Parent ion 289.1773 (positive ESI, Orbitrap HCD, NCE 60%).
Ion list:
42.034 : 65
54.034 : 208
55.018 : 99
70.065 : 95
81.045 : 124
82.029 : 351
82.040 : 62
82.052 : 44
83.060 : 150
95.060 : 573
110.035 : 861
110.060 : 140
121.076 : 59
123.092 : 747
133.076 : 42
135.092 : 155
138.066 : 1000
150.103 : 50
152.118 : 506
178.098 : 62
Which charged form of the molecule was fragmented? [M+H]+. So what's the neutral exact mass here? 288.1699. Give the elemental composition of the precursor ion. C14H21N6O+. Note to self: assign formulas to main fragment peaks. 152.118 C8H14N3+; 138.066 C6H8N3O+; 135.092 C8H11N2+; 123.092 C7H11N2+; 110.035 C4H4N3O+; 95.060 C5H7N2+; 82.029 C4H4NO+; 54.034 C3H4N+. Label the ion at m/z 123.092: C7H11N2+. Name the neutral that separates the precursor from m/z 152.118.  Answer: C6H7N3O. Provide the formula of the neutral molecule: C14H20N6O. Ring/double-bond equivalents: 8. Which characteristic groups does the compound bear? amide, piperidine, imidazole. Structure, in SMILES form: CCn1cc(CC(=O)N2CCCC(c3ncc[nH]3)C2)nn1.
